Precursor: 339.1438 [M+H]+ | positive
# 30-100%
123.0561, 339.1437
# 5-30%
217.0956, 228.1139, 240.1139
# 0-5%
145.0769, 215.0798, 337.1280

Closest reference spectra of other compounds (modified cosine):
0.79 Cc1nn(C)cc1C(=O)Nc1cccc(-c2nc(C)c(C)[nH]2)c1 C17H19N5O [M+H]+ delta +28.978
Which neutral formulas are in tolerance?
C16H17F3N4O (+3.2 ppm), C12H23ClF4N2O2 (-5.6 ppm), C12H24Cl2N6O (-6.9 ppm), C13H26N2O4S2 (+9.2 ppm), C16H23ClN4S (+9.8 ppm); 55 CHNOPSFCl formulas within 10 ppm
Neutral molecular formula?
C16H17F3N4O
What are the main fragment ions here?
240.1139 C14H14N3O+; 228.1139 C13H14N3O+; 217.0956 C10H12F3N2+; 215.0798 C10H10F3N2+; 123.0561 C6H7N2O+
Total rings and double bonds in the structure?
9
Report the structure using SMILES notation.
c1c(CC)n[nH]c1C(=O)Nc1cccc2c1CN(CC(F)(F)F)C2
MS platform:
Bruker timsTOF Pro 2
Energy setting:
20/40/60 eV combined
Collision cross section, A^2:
180.0
